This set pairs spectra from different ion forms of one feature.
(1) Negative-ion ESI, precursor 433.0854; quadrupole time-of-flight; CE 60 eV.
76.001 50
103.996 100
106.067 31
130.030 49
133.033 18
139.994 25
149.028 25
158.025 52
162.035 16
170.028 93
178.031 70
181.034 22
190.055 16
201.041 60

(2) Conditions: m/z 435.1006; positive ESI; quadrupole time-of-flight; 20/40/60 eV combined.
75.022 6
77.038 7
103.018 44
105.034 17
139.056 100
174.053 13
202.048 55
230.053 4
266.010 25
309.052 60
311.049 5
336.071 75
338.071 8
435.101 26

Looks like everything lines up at 434.0927 from 433.0854 as [M-H]-, 434.0933 from 435.1006 as [M+H]+ neutral.
Molecular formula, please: C18H18F4N2O4S. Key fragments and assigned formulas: from the [M-H]- precursor, 170.028 C7H8NO2S-; 139.994 C6H4O2S-; 130.030 C8H4NO-; 106.067 C7H8N-; 76.001 C2F2N-. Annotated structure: COc1ccc(CN(C)S(=O)(=O)c2ccc(C(=O)NCC(F)(F)F)cc2)cc1F.
